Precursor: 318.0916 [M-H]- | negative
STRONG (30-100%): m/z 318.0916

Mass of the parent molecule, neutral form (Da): 319.0991. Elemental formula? C15H17N3O3S. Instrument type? Orbitrap ID-X. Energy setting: NCE 20.
